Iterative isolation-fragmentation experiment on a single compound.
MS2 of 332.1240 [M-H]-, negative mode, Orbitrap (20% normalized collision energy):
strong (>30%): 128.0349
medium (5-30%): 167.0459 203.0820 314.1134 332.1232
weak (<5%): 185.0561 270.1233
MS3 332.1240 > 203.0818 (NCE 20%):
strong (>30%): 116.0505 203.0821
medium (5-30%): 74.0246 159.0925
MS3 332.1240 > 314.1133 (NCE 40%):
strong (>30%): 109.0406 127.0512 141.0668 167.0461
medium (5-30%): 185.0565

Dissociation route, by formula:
C16H18N3O5- -(C5H7NO3)-> C11H11N2O2-
C16H18N3O5- -(H2O)-> C16H16N3O4-
Q: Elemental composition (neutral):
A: C16H19N3O5
Q: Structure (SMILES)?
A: NC(CCC(=O)NC(Cc1c[nH]c2ccccc12)C(=O)O)C(=O)O
Q: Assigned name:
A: Bestim
